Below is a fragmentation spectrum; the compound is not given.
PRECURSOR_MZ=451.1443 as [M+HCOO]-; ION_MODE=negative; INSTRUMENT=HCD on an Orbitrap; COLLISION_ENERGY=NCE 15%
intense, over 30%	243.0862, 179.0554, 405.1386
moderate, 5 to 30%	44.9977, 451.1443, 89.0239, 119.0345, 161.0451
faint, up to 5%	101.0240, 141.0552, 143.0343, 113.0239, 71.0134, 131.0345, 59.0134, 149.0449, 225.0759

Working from [M+HCOO]-: M = 451.1443 - 44.9982 = 406.1461 Da.
There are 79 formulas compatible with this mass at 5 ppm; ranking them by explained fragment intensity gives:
C15H27F4N2O2PS -1.5 ppm, 100%
C17H25F2N2O5P -2.0 ppm, 100%
C18H25ClF2N2O4 -2.4 ppm, 100%
C17H26O11 -3.5 ppm, 100%
C16H27ClF4N2OS -1.9 ppm, 97%
Tied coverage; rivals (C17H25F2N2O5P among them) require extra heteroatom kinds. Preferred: C17H26O11, -3.5 ppm, RDBE 5.
Explained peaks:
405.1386 C17H25O11-, loss of formic acid from the adduct (CH2O2)
243.0862 C11H15O6-, loss of C7H12O7
179.0554 C6H11O6-, loss of C12H16O7
89.0239 C3H5O3-, loss of C15H22O10
44.9977 CHO2-, loss of C17H26O11
Identification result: Morroniside (C17H26O11) with SMILES COC(=O)C1=COC(OC2OC(CO)C(O)C(O)C2O)C2C(C)OC(O)CC12.
Configuration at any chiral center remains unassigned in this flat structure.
